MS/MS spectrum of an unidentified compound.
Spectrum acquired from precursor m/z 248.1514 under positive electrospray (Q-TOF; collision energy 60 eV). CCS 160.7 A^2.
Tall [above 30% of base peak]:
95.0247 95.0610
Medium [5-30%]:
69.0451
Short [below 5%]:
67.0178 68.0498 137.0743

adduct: [M+H]+
formula: C12H17N5O
smiles: CC(NC(=O)c1ccn(C(C)C)n1)c1ncc[nH]1
